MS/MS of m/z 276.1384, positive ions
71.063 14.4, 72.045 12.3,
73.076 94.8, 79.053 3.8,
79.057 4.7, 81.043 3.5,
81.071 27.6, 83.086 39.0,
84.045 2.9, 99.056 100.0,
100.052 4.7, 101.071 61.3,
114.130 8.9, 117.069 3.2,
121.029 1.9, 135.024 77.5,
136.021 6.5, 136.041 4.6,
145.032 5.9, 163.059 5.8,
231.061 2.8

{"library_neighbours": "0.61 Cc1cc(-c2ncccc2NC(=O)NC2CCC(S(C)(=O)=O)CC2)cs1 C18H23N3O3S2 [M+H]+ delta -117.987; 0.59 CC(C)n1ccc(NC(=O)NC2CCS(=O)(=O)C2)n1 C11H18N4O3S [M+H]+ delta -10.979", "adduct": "[M+H]+", "candidate_formulas": "C11H19ClFN5 (-0.6 ppm), C11H21N3O3S (+2.8 ppm), C8H19F2N3O5 (+6.7 ppm), C13H19F2NO3 (-7.9 ppm); 17 CHNOPSFCl formulas within 10 ppm", "formula": "C11H21N3O3S", "fragments": "101.071 C4H9N2O+; 99.056 C4H7N2O+; 73.076 C3H9N2+", "groups": "lactam; sulfonamide; piperazine", "smiles": "CN(C1CCCCC1)S(=O)(=O)N1CCNC(=O)C1", "instrument": "Bruker timsTOF Pro 2", "collision_energy": "40 eV", "ccs": "164.3"}
